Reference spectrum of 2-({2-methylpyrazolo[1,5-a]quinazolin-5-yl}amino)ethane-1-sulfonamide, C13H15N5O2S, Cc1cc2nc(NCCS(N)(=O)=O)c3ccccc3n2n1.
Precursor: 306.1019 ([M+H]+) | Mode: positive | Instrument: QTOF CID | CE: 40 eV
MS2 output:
high (> 30 %): 198.091 225.114
mid (5–30 %): 143.061 157.073 158.073 183.080 184.088 197.083 208.087 210.090 211.099 306.101
low (≤ 5 %): 155.061 170.072 172.088 209.085
Collision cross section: 169.1
